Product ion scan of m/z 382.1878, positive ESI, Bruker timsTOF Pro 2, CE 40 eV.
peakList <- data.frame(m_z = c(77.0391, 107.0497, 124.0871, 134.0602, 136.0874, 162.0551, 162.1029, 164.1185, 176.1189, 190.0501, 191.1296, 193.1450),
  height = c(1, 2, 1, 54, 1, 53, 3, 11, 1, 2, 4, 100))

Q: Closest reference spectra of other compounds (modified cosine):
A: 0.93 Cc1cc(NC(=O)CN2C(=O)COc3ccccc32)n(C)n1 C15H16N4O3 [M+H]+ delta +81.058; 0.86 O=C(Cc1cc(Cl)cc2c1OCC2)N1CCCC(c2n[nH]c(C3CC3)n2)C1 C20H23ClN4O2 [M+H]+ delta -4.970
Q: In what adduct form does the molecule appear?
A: [M+H]+
Q: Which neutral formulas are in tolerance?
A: C20H23N5O3 (+1.1 ppm), C12H28ClN9OS (-5.5 ppm), C15H21F2N9O (-8.4 ppm), C18H30F3NS2 (+8.8 ppm); 59 CHNOPSFCl formulas within 10 ppm
Q: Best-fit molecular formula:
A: C20H23N5O3
Q: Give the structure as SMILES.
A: O=C(CN1C(=O)COc2ccccc21)N1CCCC(c2n[nH]c(C3CC3)n2)C1
Q: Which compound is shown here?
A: 4-{2-[3-(5-cyclopropyl-1H-1,2,4-triazol-3-yl)piperidin-1-yl]-2-oxoethyl}-3,4-dihydro-2H-1,4-benzoxazin-3-one
